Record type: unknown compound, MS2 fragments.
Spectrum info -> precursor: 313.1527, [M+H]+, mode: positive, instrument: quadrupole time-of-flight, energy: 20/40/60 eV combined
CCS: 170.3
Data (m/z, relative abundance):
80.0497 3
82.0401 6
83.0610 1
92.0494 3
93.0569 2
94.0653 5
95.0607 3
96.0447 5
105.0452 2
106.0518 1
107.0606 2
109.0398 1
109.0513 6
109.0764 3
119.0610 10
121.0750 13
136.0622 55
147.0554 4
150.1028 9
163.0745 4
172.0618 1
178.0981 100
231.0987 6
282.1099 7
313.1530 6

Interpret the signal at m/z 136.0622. C5H6N5+
Which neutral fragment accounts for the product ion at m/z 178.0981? C5H5N5
Neutral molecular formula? C14H16N8O
Substructure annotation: lactam, aniline nitrogen, pyrazole
SMILES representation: CN1C(=O)CC(Nc2nccn3cnnc23)C1c1ccnn1C
